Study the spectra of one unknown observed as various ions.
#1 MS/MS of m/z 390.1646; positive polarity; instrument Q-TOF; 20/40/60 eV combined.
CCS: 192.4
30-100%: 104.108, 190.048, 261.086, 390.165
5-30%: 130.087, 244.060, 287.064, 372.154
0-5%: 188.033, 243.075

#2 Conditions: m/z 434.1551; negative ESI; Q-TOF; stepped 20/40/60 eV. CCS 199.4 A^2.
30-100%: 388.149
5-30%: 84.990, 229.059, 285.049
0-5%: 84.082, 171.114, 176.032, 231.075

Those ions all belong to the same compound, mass 389.1573 from 390.1646 as [M+H]+; 389.1569 from 434.1551 as [M+HCOO]-.
FORMULA: C17H22F3N3O4
FRAGMENTS: from the [M+H]+ precursor, 372.154 C17H21F3N3O3+, 261.086 C11H12F3N2O2+, 190.048 C8H7F3NO+, 130.087 C6H12NO2+, 104.108 C5H14NO+
SMILES: CCC(CO)N(C)C(=O)NC1CCN(c2cccc(OC(F)(F)F)c2)C1=O
